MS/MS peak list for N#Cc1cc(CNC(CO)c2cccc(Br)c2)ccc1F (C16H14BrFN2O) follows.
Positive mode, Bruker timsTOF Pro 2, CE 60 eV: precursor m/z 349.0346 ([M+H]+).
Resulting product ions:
HIGH (above 30% of base peak)	91.055, 120.058, 134.040
MID (5-30%)	102.047, 107.030, 114.034, 135.048, 151.067
